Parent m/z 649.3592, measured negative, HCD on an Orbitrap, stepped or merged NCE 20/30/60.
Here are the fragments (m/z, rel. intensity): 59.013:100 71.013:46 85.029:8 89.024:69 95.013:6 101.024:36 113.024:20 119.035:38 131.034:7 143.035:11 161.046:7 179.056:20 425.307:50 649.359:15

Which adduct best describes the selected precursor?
[M-H]-
Monoisotopic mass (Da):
650.3666
Give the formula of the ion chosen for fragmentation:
C35H53O11-
Fragment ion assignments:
425.307 C28H41O3-, 119.035 C4H7O4-, 89.024 C3H5O3-, 71.013 C3H3O2-, 59.013 C2H3O2-
Fragment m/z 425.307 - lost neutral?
C7H12O8
Are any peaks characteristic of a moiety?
113.024 = hexuronic-acid or hexose ring fragment; 59.013 = acetate or sugar cross-ring ion
Formula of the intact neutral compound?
C35H54O11
How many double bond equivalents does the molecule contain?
9
Q: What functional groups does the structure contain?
carboxylic acid; alcohol; glycoside
Can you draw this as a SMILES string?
CC1(C)CCC2(C(=O)O)CCC3=C(CCC4C3(C)CCC3C4(C)CC(O)C(OC4OC(CO)C(O)C(O)C4O)C3(C)C(=O)O)C2C1
Title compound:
Fallaxsaponin A
